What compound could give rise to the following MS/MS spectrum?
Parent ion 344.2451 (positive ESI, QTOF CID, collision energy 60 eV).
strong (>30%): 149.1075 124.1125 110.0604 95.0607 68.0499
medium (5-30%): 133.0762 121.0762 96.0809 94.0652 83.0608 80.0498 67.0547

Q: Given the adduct [M+H]+, what is the neutral mass? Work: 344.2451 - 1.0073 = 343.2378 Da.
Accurate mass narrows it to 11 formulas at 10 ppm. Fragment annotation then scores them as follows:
C16H30FN5O2 -1.5 ppm, 96%
C19H29N5O +1.8 ppm, 100%
C17H34N3O2P -3.0 ppm, 96%
C18H34ClN3O -3.5 ppm, 82%
C16H33N5OS -8.0 ppm, 96%
Given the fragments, C19H29N5O is the most plausible formula (+1.8 ppm; RDBE 8).
With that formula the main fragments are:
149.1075 C9H13N2+, loss of C10H17N3O
124.1125 C8H14N+, loss of C11H16N4O
110.0604 C6H8NO+, loss of C13H22N4
96.0809 C6H10N+, loss of C13H20N4O
95.0607 C5H7N2+, loss of C14H23N3O
83.0608 C4H7N2+, loss of C15H23N3O
68.0499 C4H6N+, loss of C15H24N4O
Correct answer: Cc1noc(C)c1CNCC1CCCN(C2CC2)C1c1ccnn1C with formula C19H29N5O
